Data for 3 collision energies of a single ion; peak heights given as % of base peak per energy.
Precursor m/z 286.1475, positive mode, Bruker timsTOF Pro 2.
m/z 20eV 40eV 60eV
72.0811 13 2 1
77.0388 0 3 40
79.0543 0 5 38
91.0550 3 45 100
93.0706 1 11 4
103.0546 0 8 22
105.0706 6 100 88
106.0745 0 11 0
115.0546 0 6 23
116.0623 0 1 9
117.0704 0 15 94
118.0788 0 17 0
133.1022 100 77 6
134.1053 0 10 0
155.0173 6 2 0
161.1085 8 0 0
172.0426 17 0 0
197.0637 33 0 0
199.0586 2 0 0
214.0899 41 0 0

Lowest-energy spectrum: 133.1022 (C10H13+) on top. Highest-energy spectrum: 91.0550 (C7H7+) on top.
1. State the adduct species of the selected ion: [M+H]+
2. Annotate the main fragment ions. 214.0899 C10H16NO2S+, 197.0637 C10H13O2S+, 172.0426 C7H10NO2S+, 133.1022 C10H13+, 118.0788 C9H10+, 117.0704 C9H9+, 115.0546 C9H7+, 93.0706 C7H9+
3. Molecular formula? C14H23NO3S
4. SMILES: CCC(CO)NS(=O)(=O)c1cc(C(C)C)ccc1C
